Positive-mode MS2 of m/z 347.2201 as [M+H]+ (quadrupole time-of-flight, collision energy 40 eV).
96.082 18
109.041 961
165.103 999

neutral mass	346.2117
formula	C17H26N6O2
precursor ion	C17H27N6O2+
fragments	165.103 C9H13N2O+; 109.041 C5H5N2O+
smiles	Cc1c(C(=O)N2CCCC(O)(Cn3ccnn3)C2)cnn1CC(C)C
